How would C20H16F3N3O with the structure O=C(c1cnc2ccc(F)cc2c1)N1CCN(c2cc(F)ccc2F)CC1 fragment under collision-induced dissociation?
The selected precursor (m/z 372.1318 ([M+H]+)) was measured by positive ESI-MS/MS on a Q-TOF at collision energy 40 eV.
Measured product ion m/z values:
146.041	23
148.057	12
168.063	2
174.036	2	C10H5FNO+
176.052	100	C10H7FNO+
195.074	6
197.089	5
CCS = 192.6
